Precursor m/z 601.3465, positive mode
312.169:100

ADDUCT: [2M+Na]+
FORMULA: C16H23N3O2
FRAGMENTS: 312.169 C16H23N3NaO2+
INSTRUMENT: Bruker timsTOF Pro 2
COLLISION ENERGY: 20/40/60 eV combined
CCS: 258.8
